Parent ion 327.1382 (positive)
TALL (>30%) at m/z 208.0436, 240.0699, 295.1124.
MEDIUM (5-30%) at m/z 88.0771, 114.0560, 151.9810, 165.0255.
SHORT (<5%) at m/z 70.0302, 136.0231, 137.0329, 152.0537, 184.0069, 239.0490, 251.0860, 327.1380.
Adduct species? [M+H]+. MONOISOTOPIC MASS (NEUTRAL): 326.1300. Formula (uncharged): C15H22N2O4S. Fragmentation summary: 295.1124 C14H19N2O3S+; 240.0699 C11H14NO3S+; 208.0436 C10H10NO2S+. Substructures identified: ester; methoxy; urea; morpholine; thiophene. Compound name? methyl 5-tert-butyl-2-[(morpholine-4-carbonyl)amino]thiophene-3-carboxylate. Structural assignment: COC(=O)c1cc(C(C)(C)C)sc1NC(=O)N1CCOCC1. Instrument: Bruker timsTOF Pro 2. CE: 20/40/60 eV combined. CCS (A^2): 181.0.
